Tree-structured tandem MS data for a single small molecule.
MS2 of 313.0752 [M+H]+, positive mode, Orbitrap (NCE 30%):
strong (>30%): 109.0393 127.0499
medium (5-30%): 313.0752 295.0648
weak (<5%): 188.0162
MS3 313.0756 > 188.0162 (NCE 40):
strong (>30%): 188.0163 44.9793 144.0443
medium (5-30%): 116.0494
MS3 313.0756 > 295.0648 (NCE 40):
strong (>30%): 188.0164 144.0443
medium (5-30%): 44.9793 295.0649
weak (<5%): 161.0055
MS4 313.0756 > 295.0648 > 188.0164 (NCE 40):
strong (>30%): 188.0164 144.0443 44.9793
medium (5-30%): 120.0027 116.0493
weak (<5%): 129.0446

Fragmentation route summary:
C15H13N4O2S+ -(C5H7N3O)-> C10H6NOS+
C15H13N4O2S+ -(H2O)-> C15H11N4OS+ -(C5H5N3)-> C10H6NOS+
1. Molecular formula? C15H12N4O2S
2. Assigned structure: Cn1ccc(C(=O)Nc2nc3c(s2)COc2ccccc2-3)n1
